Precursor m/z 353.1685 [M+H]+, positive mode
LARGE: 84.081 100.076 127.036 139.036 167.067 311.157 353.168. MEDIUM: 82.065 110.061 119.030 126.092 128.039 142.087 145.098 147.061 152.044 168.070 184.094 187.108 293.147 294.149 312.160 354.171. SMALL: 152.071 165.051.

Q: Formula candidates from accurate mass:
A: C13H25F5N2OS (+1.3 ppm), C18H22F2N2O3 (+3.9 ppm), C12H24N4O8 (+5.1 ppm), C17H24N2O6 (-6.3 ppm), C12H23F2N6O2P (+6.8 ppm); 57 CHNOPSFCl formulas within 10 ppm
Q: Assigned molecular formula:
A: C18H22F2N2O3
Q: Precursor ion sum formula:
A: C18H23F2N2O3+
Q: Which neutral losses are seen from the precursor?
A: C2H2O (ketene) to 311.157
Q: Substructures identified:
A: amide, alcohol, benzene ring, piperidine, aryl fluoride
Q: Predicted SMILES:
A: CC(=O)N1CCCC(O)(C(=O)NCC2(c3ccc(F)cc3F)CC2)C1
Q: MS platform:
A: Bruker timsTOF Pro 2
Q: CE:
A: 20/40/60 eV combined
Q: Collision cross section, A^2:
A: 177.4
